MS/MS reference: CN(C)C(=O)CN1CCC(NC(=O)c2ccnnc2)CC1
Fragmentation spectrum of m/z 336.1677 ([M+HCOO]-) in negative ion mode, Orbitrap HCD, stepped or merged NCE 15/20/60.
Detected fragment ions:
strong (>30%): 79.0296 290.1622
medium (5-30%): 44.9977
